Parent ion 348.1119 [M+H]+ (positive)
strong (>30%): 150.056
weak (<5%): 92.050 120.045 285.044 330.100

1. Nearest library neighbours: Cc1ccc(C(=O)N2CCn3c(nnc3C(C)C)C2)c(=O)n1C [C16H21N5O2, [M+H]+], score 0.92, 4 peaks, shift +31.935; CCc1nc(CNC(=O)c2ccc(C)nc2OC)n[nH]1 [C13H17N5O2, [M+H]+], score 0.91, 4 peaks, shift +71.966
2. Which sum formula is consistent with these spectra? C17H18ClN3O3
3. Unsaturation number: 10
4. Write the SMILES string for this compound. Cc1ccc(C(=O)Nc2ccc(Cl)c(C(=O)N(C)C)c2)c(=O)n1C
5. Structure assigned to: N-[4-chloro-3-(dimethylcarbamoyl)phenyl]-1,6-dimethyl-2-oxo-1,2-dihydropyridine-3-carboxamide
6. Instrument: Bruker timsTOF Pro 2
7. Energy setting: 40 eV
8. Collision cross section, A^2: 184.7
